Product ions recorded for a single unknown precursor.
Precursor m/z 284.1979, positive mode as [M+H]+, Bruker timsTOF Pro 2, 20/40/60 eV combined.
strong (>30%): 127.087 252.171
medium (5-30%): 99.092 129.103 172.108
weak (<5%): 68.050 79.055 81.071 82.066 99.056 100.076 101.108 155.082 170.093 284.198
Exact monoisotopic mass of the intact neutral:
283.1896
Which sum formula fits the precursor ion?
C14H26N3O3+
Assign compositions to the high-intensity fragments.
252.171 C13H22N3O2+, 172.108 C7H14N3O2+, 127.087 C6H11N2O+
Give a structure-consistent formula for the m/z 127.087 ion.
C6H11N2O+
Observed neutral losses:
CH4O (methanol) to 252.171
Formula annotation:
C14H25N3O3
Degrees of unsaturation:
4
Annotated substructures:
lactam; methoxy; urea; piperazine
Molecular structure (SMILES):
CCN1CCN(C(=O)NC(C)C2(OC)CCC2)CC1=O
